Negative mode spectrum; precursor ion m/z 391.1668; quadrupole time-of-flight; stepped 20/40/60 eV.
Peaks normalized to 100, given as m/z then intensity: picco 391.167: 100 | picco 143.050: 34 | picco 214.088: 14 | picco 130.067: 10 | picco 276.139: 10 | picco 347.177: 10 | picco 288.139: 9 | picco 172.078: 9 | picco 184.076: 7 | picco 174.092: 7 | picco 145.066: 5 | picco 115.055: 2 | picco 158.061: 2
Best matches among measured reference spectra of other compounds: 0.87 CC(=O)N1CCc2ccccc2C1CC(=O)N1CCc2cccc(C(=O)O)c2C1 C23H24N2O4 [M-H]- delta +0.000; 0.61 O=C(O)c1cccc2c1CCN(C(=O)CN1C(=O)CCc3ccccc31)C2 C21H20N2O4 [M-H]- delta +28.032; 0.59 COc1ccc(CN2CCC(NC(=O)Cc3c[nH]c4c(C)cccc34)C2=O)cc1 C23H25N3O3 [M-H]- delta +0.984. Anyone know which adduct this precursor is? [M-H]-. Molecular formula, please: C23H24N2O4. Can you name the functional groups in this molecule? carboxylic acid, amide, benzene ring. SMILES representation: CC(=O)N1CCc2ccccc2C1CC(=O)N1CCc2c(cccc2C(=O)O)C1. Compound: 2-[2-(2-acetyl-1,2,3,4-tetrahydroisoquinolin-1-yl)acetyl]-1,2,3,4-tetrahydroisoquinoline-5-carboxylic acid.
